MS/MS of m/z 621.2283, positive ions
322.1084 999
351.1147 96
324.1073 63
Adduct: [2M+Na]+
Neutral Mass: 299.1191
Formula: C14H21NO4S
Instrument: Bruker timsTOF Pro 2
Collision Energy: 20/40/60 eV combined
Ccs: 251.9
